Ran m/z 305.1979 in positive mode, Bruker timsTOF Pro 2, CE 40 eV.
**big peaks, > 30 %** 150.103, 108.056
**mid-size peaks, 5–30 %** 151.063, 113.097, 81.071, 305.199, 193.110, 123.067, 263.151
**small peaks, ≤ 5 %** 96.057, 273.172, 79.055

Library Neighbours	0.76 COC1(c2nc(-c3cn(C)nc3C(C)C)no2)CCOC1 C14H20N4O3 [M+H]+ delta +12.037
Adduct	[M+H]+
Candidate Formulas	C16H24N4O2 (+2.3 ppm), C14H29N2O3P (-3.1 ppm), C16H32OS2 (+3.8 ppm); 12 CHNOPSFCl formulas within 10 ppm
Formula	C16H24N4O2
Fragments	193.110 C9H13N4O+; 151.063 C6H7N4O+; 123.067 C5H7N4+; 113.097 C7H13O+; 81.071 C6H9+
Groups	methoxy; pyrazole
Smiles	COC1(c2nc(-c3cn(C)nc3C(C)C)no2)CCCCC1
